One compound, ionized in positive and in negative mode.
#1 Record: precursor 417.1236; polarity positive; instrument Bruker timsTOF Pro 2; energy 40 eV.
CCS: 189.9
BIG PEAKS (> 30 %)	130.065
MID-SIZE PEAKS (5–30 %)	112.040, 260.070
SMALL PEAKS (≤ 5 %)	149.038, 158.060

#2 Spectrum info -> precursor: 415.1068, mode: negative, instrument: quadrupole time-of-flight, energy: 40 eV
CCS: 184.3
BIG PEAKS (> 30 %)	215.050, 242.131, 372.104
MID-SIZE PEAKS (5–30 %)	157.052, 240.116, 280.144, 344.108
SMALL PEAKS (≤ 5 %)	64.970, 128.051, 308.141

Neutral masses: 416.1163 from 417.1236 as [M+H]+; 416.1141 from 415.1068 as [M-H]-.
1. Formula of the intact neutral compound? C19H20N4O5S
2. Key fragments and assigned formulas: from the [M+H]+ precursor, 260.070 C9H14N3O4S+; 158.060 C10H8NO+; 130.065 C9H8N+; 112.040 C5H6NO2+
3. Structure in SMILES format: C1CN(C(=O)Cc2c[nH]c3ccccc23)CCN1S(=O)(=O)c1ccc(C(N)=O)o1
